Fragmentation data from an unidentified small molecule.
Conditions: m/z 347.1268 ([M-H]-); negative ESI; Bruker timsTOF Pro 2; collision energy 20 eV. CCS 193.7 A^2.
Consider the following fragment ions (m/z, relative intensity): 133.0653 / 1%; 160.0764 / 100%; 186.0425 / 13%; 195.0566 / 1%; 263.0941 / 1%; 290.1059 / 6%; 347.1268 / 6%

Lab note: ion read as [M-H]-, so M = 347.1268 + 1.0073 = 348.1341 Da.
Of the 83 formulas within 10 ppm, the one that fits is C18H16N6O2 (+1.7 ppm, RDBE 14).
With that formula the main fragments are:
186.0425 C8H4N5O-, loss of C10H11NO
160.0764 C10H10NO-, loss of C8H5N5O
Assigned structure CN(Cc1cc2ccccc2o1)C(=O)Nc1cnn(-c2ncccn2)c1; molecular formula C18H16N6O2.
